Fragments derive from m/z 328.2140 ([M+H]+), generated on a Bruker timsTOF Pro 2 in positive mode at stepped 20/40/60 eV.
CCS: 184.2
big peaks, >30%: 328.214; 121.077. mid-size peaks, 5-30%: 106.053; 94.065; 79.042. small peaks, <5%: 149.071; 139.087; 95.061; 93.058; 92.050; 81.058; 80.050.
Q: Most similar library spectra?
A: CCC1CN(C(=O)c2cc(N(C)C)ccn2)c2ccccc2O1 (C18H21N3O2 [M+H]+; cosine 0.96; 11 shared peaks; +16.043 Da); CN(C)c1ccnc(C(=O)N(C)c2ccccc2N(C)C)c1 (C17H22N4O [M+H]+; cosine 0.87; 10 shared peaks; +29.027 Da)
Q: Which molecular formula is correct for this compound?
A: C18H25N5O
Q: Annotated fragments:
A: 121.077 C7H9N2+; 106.053 C6H6N2+; 94.065 C6H8N+; 93.058 C6H7N+; 92.050 C6H6N+; 81.058 C5H7N+; 80.050 C5H6N+; 79.042 C5H5N+
Q: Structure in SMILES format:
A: CCn1cc(C2CCN(C(=O)c3cc(N(C)C)ccn3)CC2)cn1
